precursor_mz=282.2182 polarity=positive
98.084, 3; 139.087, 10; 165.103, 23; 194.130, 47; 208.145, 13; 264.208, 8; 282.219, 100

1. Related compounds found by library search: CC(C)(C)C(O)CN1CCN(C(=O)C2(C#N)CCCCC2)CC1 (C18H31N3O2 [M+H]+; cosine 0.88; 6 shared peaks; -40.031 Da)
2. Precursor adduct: [M+H]+
3. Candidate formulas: C8H27N9S (-0.3 ppm), C12H28FN3O3 (-1.9 ppm), C15H27N3O2 (+2.1 ppm), C10H28ClN7 (+5.2 ppm); 5 CHNOPSFCl formulas within 10 ppm
4. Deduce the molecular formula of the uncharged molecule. C15H27N3O2
5. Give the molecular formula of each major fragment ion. 264.208 C15H26N3O+, 208.145 C11H18N3O+, 194.130 C10H16N3O+, 165.103 C9H13N2O+, 139.087 C7H11N2O+, 98.084 C5H10N2+
6. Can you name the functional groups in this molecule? amide, alcohol, tertiary amine, nitrile, piperazine
7. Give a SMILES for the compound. C1CN(CC(O)C(C)(C)C)CCN1C(=O)C(C)(C)C#N
8. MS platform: Bruker timsTOF Pro 2
9. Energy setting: stepped 20/40/60 eV
10. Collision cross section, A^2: 175.2
